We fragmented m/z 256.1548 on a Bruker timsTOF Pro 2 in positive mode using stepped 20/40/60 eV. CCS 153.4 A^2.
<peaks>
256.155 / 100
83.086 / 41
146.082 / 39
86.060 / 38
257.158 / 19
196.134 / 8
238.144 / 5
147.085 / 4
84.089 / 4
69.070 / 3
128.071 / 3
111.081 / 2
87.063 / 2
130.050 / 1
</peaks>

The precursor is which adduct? [M+H]+. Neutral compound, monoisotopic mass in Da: 255.1471. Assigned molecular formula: C13H21NO4. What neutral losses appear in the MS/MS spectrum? H2O (water) to 238.144; C2H4O2 (acetic acid) to 196.134. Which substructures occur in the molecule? carboxylic acid, amide, morpholine. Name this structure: 2-[4-(2,4-dimethylpent-4-enoyl)morpholin-3-yl]acetic acid. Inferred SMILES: C=C(C)CC(C)C(=O)N1CCOCC1CC(=O)O.
